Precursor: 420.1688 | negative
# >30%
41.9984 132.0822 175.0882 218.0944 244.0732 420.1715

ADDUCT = [M-H]-
NEUTRAL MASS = 421.1750
FORMULA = C22H23N5O4
PRECURSOR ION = C22H22N5O4-
FRAGMENTS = 244.0732 C12H10N3O3-; 218.0944 C11H12N3O2-; 175.0882 C10H11N2O-; 132.0822 C9H10N-; 41.9984 CNO-
DIAGNOSTIC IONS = 41.9984 = cyanate
SMILES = CC1(c2ccc(CNC(=O)Nc3ccc(N4CCCC4=O)cc3)cc2)NC(=O)NC1=O
INSTRUMENT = Orbitrap ID-X
COLLISION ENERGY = NCE 30
